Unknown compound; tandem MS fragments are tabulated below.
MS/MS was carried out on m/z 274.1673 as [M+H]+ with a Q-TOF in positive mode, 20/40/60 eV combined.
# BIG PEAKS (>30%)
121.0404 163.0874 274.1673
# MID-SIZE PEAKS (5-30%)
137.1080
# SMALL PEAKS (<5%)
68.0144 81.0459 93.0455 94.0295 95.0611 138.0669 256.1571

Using [M+H]+, the arithmetic 274.1673 - 1.0073 gives 273.1600 Da for M.
10 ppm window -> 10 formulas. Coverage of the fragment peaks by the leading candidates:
C11H20FN5O2 -0.3 ppm, 15%
C12H24N3O2P -2.2 ppm, 15%
C6H21ClFN9 +2.8 ppm, 94%
C14H19N5O +3.9 ppm, 100%
C6H21ClFN9 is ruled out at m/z 256.1571, a fragment that C14H19N5O explains as C14H18N5+.
Fragment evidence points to C14H19N5O; deviation +3.9 ppm, 8 rings plus double bonds.
So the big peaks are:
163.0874 C9H11N2O+, loss of C5H9N3
138.0669 C6H8N3O+, loss of C8H12N2
137.1080 C8H13N2+, loss of C6H7N3O
121.0404 C6H5N2O+, loss of C8H15N3
The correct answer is N-(3,5-dimethyl-1H-pyrazol-4-yl)-5-methyl-4H,5H,6H,7H-pyrazolo[1,5-a]pyridine-3-carboxamide, C14H19N5O, SMILES Cc1n[nH]c(C)c1NC(=O)c1cnn2c1CC(C)CC2.
